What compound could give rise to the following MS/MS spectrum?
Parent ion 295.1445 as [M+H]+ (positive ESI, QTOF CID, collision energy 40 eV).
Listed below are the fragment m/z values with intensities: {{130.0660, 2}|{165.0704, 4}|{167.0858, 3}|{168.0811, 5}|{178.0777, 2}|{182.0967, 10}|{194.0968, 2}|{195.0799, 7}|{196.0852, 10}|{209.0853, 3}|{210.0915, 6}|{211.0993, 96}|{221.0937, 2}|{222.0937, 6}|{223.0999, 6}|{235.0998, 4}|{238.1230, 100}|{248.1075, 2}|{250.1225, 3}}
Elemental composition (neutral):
C18H18N2O2
Which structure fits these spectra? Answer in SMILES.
O=C1NCCC1Nc1cccc(-c2ccc3c(c2)CCO3)c1
Can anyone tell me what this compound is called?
3-{[3-(2,3-dihydro-1-benzofuran-5-yl)phenyl]amino}pyrrolidin-2-one
